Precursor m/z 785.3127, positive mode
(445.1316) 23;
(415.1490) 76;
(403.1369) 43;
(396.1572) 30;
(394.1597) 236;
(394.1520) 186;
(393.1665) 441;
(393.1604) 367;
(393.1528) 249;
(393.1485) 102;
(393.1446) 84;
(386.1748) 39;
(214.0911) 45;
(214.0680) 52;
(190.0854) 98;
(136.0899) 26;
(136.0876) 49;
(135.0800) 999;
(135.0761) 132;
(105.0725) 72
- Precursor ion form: [2M+H]+
- Based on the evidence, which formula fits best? C18H24N4O4S
- Any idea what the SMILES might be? n1(C)ncc2c1CCN(S(C)(=O)=O)C2C(=O)NCc1cc(C)ccc1OC
- Instrument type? Bruker timsTOF Pro 2
- Which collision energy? 20/40/60 eV combined
- CCS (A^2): 270.0
